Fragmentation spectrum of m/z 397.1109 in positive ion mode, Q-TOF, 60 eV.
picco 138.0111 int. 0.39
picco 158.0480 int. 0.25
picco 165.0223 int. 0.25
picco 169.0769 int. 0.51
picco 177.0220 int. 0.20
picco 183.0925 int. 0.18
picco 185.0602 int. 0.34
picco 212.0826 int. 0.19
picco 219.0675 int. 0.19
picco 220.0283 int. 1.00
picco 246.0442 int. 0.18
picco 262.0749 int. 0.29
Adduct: [M+H]+
Candidate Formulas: C17H21ClN4O3S (+3.4 ppm), C12H27ClFN2O5PS (-3.7 ppm), C19H19ClF2N2O3 (-4.0 ppm), C16H18FN4O5P (+9.4 ppm); 195 CHNOPSFCl formulas within 10 ppm
Formula: C17H21ClN4O3S
Smiles: CC(C)c1c(NC(=O)N2CCS(=O)(=O)CC2)cnn1-c1ccccc1Cl
